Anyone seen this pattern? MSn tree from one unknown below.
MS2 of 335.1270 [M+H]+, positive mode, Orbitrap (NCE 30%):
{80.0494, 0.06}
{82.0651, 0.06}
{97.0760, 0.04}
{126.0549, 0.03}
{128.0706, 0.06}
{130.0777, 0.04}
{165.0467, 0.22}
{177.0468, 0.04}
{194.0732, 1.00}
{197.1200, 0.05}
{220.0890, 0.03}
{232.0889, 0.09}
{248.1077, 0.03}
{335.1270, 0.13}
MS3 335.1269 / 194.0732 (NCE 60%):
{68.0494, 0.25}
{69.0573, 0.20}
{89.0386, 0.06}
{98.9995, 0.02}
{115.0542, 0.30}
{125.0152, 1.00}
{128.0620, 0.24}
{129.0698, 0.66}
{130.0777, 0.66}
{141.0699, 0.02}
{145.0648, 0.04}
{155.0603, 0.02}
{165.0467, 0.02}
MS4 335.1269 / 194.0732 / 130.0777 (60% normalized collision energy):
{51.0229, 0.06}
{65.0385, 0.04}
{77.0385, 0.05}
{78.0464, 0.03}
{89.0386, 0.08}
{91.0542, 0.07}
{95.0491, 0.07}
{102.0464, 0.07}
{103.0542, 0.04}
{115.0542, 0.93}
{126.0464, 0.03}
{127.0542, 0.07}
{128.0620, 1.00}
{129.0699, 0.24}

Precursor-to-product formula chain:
C16H20ClN4O2+, minus C5H7N3O2 gives C11H13ClN+, minus CH3ClN gives C10H10+
1. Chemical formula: C16H19ClN4O2
2. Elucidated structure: O=C(O)Cn1cc(CCN2CCCC2c2cccc(Cl)c2)nn1
